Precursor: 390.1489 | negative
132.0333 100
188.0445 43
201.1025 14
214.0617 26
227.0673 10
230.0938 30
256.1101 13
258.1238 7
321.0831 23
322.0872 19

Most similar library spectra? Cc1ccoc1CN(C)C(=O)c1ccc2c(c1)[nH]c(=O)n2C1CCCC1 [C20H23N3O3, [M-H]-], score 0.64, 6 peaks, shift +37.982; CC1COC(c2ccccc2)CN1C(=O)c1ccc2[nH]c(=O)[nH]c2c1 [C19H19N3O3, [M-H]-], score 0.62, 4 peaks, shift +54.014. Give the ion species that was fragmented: [M-H]-. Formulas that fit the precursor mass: C19H25N3O4S (-1.0 ppm), C14H28F2NO7P (-2.5 ppm), C17H24F3N3O2S (+5.2 ppm), C14H25N5O6S (+9.3 ppm); 106 CHNOPSFCl formulas within 10 ppm. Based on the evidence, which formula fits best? C19H25N3O4S. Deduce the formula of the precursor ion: C19H24N3O4S-. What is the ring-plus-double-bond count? 9. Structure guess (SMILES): CC1CN(C(=O)c2ccc3c(c2)[nH]c(=O)n3C2CCCC2)CCS(=O)(=O)C1. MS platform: Bruker timsTOF Pro 2. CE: 60 eV. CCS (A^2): 206.2.
